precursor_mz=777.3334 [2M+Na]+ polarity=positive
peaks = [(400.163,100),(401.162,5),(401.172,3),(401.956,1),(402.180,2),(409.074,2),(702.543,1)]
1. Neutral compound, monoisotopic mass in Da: 377.1739
2. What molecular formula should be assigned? C22H23N3O3
3. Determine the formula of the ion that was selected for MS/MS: C44H46N6NaO6+
4. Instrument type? Bruker timsTOF Pro 2
5. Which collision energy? 20/40/60 eV combined
